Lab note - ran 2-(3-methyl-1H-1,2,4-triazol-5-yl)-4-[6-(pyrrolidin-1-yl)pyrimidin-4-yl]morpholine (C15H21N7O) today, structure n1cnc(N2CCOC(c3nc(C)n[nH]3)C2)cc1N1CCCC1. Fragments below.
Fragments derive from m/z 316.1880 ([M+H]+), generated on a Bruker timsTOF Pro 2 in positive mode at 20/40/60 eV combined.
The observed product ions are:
[121.0769,51]
[149.0849,40]
[177.1149,59] C9H13N4+
[191.0939,41] C9H11N4O+
[191.1303,487] C10H15N4+
[233.1406,26] C12H17N4O+
[245.1506,28]
[316.1901,1000] C15H22N7O+
